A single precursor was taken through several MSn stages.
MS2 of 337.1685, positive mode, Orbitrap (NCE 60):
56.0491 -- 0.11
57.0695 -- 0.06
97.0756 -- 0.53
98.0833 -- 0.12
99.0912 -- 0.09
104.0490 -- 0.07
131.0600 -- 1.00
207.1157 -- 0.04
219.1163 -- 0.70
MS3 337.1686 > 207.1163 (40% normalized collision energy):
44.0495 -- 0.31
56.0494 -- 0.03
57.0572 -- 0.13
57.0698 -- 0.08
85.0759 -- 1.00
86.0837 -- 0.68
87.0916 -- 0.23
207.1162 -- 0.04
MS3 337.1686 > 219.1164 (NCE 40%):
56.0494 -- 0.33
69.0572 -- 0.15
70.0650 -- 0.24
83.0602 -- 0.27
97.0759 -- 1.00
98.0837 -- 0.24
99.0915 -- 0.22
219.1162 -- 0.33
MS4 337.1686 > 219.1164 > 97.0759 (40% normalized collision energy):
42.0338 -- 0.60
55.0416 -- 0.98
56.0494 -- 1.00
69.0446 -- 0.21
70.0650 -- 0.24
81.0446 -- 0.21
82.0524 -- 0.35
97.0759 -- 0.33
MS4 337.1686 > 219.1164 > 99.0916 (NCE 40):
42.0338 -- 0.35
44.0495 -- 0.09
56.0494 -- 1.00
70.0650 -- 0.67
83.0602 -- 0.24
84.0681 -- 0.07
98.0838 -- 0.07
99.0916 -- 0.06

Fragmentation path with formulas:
C16H25N4O2S+ -(C8H6N2)-> C8H19N2O2S+
C16H25N4O2S+ -(C7H6N2)-> C9H19N2O2S+ -(C4H10O2S)-> C5H9N2+
C16H25N4O2S+ -(C7H6N2)-> C9H19N2O2S+ -(C4H8O2S)-> C5H11N2+
Question: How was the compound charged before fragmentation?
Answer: [M+H]+
Question: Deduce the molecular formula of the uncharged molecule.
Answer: C16H24N4O2S
Question: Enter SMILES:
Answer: CCCCS(=O)(=O)N1CCN(Cc2nc3ccccc3[nH]2)CC1
